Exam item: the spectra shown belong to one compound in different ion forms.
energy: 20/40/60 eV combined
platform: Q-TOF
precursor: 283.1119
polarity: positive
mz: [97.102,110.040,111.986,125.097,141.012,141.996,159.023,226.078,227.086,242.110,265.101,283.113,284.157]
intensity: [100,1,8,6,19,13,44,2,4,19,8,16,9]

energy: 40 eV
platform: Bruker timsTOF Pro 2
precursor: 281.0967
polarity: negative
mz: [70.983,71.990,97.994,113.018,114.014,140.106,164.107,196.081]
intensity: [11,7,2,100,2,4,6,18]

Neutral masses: 282.1046 from 283.1119 as [M+H]+, 282.1040 from 281.0967 as [M-H]-.
FORMULA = C13H18N2O3S
FRAGMENTS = from the [M-H]- precursor, 140.106 C8H14NO-, 113.018 C4H5N2S-
SMILES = CC1CCCC(C(=O)NCc2nc(C(=O)O)cs2)C1
